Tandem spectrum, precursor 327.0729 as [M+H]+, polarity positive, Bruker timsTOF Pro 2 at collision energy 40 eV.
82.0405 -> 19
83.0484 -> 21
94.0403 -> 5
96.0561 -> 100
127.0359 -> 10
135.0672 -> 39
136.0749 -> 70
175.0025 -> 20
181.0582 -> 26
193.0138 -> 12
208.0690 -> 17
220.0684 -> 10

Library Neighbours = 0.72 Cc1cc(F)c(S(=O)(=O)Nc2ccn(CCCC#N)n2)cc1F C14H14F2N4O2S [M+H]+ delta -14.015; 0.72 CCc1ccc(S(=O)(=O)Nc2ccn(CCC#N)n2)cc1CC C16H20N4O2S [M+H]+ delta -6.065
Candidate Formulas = C13H12F2N4O2S (+2.2 ppm), C16H17ClFO2P (+5.4 ppm), C12H16F2O6S (+6.3 ppm), C15H15FO5S (+9.8 ppm); 92 CHNOPSFCl formulas within 10 ppm
Formula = C13H12F2N4O2S
Precursor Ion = C13H13F2N4O2S+
Smiles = Cc1cc(F)c(S(=O)(=O)Nc2ccn(CCC#N)n2)cc1F
Name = N-[1-(2-cyanoethyl)-1H-pyrazol-3-yl]-2,5-difluoro-4-methylbenzene-1-sulfonamide
